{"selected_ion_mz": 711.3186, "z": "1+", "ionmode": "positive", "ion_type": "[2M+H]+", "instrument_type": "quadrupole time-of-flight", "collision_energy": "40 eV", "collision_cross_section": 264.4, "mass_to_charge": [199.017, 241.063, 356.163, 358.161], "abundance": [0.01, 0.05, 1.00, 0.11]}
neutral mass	355.1550
formula	C18H26ClNO4
fragments	356.163 C18H27ClNO4+, 241.063 C12H14ClO3+
smiles	O(CC)c1cc(C(=O)N2CC(C)C(CO)C2)cc(Cl)c1OCCC
name	[(3S,4S)-1-(3-chloro-5-ethoxy-4-propoxybenzoyl)-4-methylpyrrolidin-3-yl]methanol
